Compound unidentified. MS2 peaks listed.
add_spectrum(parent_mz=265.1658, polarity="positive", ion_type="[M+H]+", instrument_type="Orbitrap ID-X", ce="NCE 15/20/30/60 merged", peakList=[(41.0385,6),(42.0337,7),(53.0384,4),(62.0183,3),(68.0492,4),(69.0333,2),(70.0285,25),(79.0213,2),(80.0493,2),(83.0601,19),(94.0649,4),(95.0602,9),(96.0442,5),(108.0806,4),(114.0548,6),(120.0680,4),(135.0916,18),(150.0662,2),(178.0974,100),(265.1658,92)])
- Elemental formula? C13H20N4O2
- Molecular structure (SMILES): c1c(C)cnn1C1CCN(C(=O)N2CCOCC2)C1
